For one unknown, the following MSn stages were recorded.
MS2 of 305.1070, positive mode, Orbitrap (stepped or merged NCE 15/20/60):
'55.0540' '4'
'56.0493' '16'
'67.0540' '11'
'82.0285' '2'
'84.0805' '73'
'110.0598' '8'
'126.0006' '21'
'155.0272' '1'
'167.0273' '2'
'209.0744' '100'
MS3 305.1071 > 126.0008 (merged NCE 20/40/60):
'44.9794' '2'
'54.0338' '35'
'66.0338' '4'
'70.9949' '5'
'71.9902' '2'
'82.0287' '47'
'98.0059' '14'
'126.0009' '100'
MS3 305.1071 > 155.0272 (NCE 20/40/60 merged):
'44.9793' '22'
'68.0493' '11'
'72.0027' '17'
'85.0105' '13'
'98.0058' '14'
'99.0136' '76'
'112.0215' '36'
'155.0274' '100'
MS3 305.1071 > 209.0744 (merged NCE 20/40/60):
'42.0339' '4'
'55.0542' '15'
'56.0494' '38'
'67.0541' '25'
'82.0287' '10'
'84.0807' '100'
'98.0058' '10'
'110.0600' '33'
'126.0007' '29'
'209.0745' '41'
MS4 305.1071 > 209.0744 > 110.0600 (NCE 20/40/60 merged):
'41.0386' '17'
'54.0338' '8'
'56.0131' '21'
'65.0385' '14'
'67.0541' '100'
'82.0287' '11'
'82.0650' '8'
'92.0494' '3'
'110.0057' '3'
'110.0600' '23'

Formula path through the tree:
C14H17N4O2S+ -(C9H13N3O)-> C5H4NOS+
C14H17N4O2S+ -(C8H10N2O)-> C6H7N2OS+
C14H17N4O2S+ -(C4H4N2O)-> C10H13N2OS+ -(C4H5NS)-> C6H8NO+
- Which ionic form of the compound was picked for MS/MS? [M+H]+
- Determine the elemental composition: C14H16N4O2S
- Compound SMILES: C1CCC(Oc2cccnn2)CN1C(=O)Nc1cccs1
